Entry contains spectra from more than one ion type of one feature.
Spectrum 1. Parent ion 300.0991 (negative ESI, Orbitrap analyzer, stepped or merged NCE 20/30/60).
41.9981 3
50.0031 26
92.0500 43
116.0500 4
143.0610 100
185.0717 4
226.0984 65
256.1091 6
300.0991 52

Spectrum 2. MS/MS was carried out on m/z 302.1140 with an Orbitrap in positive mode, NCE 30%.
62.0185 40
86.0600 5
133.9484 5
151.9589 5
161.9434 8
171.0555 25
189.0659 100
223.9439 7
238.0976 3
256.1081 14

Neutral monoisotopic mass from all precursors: 301.1064 from 300.0991 as [M-H]-; 301.1067 from 302.1140 as [M+H]+.
Formula	C15H15N3O4
Fragments	from the [M+H]+ precursor, 256.1081 C14H14N3O2+, 238.0976 C14H12N3O+, 171.0555 C10H7N2O+, 86.0600 C4H8NO+
Smiles	N(C(=O)c1ccn(-c2ccccc2)n1)C1(C(=O)O)CCOC1
